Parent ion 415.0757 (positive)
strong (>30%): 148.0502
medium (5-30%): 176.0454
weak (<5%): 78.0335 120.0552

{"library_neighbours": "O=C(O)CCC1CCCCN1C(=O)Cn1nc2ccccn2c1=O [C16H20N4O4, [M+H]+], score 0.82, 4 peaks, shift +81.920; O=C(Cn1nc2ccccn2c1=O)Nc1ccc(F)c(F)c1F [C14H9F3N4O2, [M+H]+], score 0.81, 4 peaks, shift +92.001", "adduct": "[M+H]+", "neutral_mass": "414.0691", "formula": "C19H19BrN4O2", "groups": "amide, benzene ring, pyridine, imidazole, aryl bromide", "name": "N-(4-BROMOPHENYL)-2-{3-CYCLOPENTYL-2-OXO-1H,2H,3H-IMIDAZO[4,5-B]PYRIDIN-1-YL}ACETAMIDE", "smiles": "O=C(Cn1c(=O)n(C2CCCC2)c2ncccc21)Nc1ccc(Br)cc1", "instrument": "Orbitrap ID-X", "collision_energy": "NCE 60%"}
